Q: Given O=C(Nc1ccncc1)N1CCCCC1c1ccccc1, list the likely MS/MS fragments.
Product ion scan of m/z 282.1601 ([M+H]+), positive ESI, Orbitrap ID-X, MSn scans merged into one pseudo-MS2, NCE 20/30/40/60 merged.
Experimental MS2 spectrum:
282.1605|0.138
188.1069|0.370
162.1276|0.744
145.1010|0.254
121.0395|1.000
117.0697|0.225
115.0541|0.123
95.0602|0.120
93.0446|0.098
91.0541|0.438
82.0649|0.058
65.0385|0.097
